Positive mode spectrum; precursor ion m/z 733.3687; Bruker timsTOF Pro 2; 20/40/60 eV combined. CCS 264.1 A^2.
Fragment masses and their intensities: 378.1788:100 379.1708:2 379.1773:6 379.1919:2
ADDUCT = [2M+Na]+
FORMULA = C20H25N3O3
PRECURSOR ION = C40H50N6NaO6+
FRAGMENTS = 378.1788 C20H25N3NaO3+
